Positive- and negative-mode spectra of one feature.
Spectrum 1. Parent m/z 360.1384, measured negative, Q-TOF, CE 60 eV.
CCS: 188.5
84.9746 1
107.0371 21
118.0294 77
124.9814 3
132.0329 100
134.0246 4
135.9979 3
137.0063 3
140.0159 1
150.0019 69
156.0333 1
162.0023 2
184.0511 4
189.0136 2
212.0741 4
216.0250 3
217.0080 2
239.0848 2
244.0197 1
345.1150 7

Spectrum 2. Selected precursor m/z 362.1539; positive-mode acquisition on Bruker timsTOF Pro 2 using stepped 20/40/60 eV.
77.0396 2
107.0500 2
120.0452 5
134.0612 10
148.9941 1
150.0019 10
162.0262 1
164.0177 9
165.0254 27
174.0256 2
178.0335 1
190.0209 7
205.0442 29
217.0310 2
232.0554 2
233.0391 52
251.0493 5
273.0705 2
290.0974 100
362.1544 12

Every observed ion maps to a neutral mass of 361.1457 from 360.1384 as [M-H]-, 361.1466 from 362.1539 as [M+H]+.
Q: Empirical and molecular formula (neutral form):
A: C18H23N3O3S
Q: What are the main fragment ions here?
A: from the [M-H]- precursor, 345.1150 C17H19N3O3S-, 150.0019 C7H4NOS-, 107.0371 C6H5NO-
Q: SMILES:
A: COc1ccc(Nc2nc(C(=O)N3CC(C)OCC3(C)C)cs2)cc1
Q: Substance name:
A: N-(4-methoxyphenyl)-4-(2,5,5-trimethylmorpholine-4-carbonyl)-1,3-thiazol-2-amine
